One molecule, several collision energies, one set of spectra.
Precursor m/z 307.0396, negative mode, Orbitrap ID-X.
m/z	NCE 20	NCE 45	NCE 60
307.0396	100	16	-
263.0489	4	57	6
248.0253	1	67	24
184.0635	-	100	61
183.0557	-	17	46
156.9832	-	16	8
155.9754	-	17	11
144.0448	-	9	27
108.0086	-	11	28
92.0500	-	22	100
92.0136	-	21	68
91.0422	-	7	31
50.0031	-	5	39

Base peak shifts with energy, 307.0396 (C13H11N2O5S-) first, then 92.0500 (C6H6N-) at the top of the ramp.
{"adduct": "[M-H]-", "fragments": "263.0489 C12H11N2O3S-; 248.0253 C11H8N2O3S-; 156.9832 C5H3NO3S-; 155.9754 C5H2NO3S-; 92.0500 C6H6N-; 92.0136 C5H2NO-; 91.0422 C6H5N-", "formula": "C13H12N2O5S", "smiles": "COc1ccc(S(=O)(=O)Nc2ccc(C(=O)O)cc2)cn1"}
